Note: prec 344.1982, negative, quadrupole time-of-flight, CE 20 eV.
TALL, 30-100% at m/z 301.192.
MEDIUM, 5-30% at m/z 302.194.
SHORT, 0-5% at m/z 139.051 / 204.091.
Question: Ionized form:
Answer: [M-H]-
Question: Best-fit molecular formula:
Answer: C19H27N3O3
Question: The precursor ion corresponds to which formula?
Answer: C19H26N3O3-
Question: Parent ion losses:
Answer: CHNO (isocyanic acid) to 301.192
Question: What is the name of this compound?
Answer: (2S)-N2-[4-(cyclohexylmethoxy)phenyl]pyrrolidine-1,2-dicarboxamide
Question: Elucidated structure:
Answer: NC(=O)N1CCCC1C(=O)Nc1ccc(OCC2CCCCC2)cc1
